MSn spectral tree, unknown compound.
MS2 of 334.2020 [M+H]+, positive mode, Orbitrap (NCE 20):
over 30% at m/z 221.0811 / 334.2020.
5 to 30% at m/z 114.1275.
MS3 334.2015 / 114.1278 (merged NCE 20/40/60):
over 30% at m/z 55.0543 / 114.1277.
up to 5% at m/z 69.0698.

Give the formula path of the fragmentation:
C19H28NO4+, minus C12H12O4 gives C7H16N+
What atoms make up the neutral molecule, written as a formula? C19H27NO4
To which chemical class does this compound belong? Phenylpropanoids and polyketides / Cinnamic acids and derivatives
Title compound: Cinoctramide
In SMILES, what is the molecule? COc1cc(C=CC(=O)N2CCCCCCC2)cc(OC)c1OC
